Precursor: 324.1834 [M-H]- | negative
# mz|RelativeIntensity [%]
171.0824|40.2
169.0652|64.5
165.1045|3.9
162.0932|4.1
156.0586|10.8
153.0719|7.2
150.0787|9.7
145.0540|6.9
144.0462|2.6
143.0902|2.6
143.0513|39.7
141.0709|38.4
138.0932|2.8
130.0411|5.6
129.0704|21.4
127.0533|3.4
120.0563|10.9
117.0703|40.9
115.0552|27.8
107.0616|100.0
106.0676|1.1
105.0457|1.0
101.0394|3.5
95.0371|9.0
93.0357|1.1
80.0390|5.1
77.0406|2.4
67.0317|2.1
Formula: C18H23N5O
Fragments: 171.0824 C12H11O-, 169.0652 C12H9O-, 143.0513 C10H7O-, 141.0709 C11H9-, 129.0704 C10H9-, 120.0563 C6H6N3-, 117.0703 C9H9-, 115.0552 C9H7-
Rdbe: 10
Smiles: O=C(N1CCCC(c2nnn[nH]2)C1)C1(Cc2ccccc2)CCC1
Instrument: Bruker timsTOF Pro 2
Collision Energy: 60 eV
Ccs: 182.9
